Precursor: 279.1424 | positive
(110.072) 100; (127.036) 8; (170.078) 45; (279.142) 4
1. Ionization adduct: [M+H]+
2. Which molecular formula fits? C14H16F2N4
3. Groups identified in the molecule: secondary amine, benzene ring, aryl fluoride
4. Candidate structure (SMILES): CC(NCc1c(F)cccc1F)c1nnc2n1CCC2
5. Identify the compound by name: [(2,6-difluorophenyl)methyl](1-{5H,6H,7H-pyrrolo[2,1-c][1,2,4]triazol-3-yl}ethyl)amine
6. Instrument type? Bruker timsTOF Pro 2
7. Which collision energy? 20 eV
8. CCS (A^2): 157.7
